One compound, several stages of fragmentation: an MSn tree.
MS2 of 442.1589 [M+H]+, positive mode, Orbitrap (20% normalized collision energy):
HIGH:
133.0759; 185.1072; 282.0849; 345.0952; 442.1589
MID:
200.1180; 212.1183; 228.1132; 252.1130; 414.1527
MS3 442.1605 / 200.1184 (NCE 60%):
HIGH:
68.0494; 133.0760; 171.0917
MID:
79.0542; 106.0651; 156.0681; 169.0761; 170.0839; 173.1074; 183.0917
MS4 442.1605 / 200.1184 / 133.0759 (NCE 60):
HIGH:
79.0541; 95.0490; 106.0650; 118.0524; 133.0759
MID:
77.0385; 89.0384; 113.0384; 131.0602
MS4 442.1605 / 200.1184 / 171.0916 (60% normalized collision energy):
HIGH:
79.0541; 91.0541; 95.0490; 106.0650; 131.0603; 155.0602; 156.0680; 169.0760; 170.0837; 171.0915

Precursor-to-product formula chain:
C21H19F3N7O+, minus C9H5F3N4O gives C12H14N3+, minus C4H5N gives C8H9N2+
C21H19F3N7O+, minus C9H5F3N4O gives C12H14N3+, minus CH3N gives C11H11N2+
{"formula": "C21H18F3N7O", "smiles": "Cc1ccc2nc(C3CCCN3C(=O)c3cn(-c4ccc(C(F)(F)F)cn4)nn3)[nH]c2c1"}
